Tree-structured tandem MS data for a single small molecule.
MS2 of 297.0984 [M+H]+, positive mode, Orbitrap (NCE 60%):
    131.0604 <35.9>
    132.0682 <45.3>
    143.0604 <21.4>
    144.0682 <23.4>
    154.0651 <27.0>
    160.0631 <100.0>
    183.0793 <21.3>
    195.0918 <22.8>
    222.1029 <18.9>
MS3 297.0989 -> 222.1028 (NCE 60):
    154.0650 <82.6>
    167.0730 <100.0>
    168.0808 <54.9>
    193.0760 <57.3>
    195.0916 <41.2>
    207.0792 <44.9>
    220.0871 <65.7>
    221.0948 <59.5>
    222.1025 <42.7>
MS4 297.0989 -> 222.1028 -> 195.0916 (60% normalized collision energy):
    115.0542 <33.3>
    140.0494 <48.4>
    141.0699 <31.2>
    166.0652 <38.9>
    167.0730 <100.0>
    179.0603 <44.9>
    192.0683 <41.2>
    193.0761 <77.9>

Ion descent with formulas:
C15H13N4O3+ -(CHNO3)-> C14H12N3+ -(CHN)-> C13H11N2+
1. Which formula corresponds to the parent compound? C15H12N4O3
2. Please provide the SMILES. Cc1cc([N+](=O)[O-])cnc1Oc1ccc(-n2cccn2)cc1
